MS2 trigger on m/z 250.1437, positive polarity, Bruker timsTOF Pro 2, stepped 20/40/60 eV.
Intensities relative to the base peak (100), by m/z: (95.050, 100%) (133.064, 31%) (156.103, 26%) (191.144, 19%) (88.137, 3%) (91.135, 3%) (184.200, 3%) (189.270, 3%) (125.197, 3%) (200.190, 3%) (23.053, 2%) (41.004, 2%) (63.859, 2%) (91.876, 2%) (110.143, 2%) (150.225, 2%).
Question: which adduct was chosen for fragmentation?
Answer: [M+H-H2O]+
Question: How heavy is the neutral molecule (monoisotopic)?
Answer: 267.1471
Question: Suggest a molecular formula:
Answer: C14H21NO4
Question: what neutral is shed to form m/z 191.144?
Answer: CHNO2
Question: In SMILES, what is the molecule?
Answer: O=C(C=C1CCC1)NCC(C(=O)O)C1CCOCC1
Question: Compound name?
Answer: 3-(2-cyclobutylideneacetamido)-2-(oxan-4-yl)propanoic acid
